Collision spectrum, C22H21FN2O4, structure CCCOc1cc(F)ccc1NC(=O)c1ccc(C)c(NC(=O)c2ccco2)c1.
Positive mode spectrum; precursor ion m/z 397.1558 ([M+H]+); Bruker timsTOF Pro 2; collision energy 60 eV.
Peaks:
95.0132 100
200.0712 37
172.0764 35
144.0813 32
79.0548 24
77.0391 24
81.0339 19
127.0548 14
107.0496 13
128.0593 11
228.0654 11
143.0738 10
117.0704 10
129.0698 8
115.0550 8
104.0499 7
CCS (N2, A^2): 198.9
